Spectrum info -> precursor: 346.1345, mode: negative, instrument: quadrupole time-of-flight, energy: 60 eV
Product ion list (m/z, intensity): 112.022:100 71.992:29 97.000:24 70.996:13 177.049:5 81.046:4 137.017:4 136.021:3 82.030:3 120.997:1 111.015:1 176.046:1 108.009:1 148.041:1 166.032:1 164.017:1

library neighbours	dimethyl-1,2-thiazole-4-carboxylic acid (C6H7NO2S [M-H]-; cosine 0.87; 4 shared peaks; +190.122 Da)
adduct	[M-H]-
candidate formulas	C16H21N5O2S (+0.5 ppm), C16H18F5N3 (-0.9 ppm), C14H23FN3O4P (+2.2 ppm), C13H20ClF2N7 (-5.5 ppm), C14H20F3N5S (+7.6 ppm); 63 CHNOPSFCl formulas within 10 ppm
formula	C16H21N5O2S
rdbe	9
groups	amide; lactam; pyrazole
smiles	Cc1nsc(C)c1C(=O)NC1CCC(=O)N(C)C1c1ccnn1C
